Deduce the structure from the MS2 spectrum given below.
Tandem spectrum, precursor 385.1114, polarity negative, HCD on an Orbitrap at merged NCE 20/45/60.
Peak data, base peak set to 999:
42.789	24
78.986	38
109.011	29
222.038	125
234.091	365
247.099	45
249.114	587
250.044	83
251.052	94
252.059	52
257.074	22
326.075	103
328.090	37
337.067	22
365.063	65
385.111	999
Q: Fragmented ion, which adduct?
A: [M-H]-
Q: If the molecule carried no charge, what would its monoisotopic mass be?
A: 386.1201
Q: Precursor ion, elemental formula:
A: C22H17N4OS-
Q: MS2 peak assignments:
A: 328.090 C20H14N3S-, 326.075 C20H12N3S-, 252.059 C14H10N3S-, 250.044 C14H8N3S-
Q: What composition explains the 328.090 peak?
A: C20H14N3S-
Q: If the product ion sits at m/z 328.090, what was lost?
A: C2H3NO
Q: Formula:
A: C22H18N4OS
Q: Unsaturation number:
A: 16
Q: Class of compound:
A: Aryl thioethers
Q: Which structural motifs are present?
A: amide, benzene ring, pyridine, pyrazole
Q: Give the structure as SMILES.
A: CNC(=O)c1ccccc1Sc1ccc2c(C=Cc3ccccn3)n[nH]c2c1
Q: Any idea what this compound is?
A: Axitinib
